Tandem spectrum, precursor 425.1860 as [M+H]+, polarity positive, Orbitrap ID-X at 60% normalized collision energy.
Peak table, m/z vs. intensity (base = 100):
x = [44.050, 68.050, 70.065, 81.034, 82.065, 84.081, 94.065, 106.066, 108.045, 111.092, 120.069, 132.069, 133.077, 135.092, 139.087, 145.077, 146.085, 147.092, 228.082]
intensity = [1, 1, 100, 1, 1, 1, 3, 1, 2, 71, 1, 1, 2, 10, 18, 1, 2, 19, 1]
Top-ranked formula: C19H28N4O5S. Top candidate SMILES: CN1c2ccccc2N(CCNC(=O)C2CCCN2C(=O)OC(C)(C)C)S1(=O)=O.
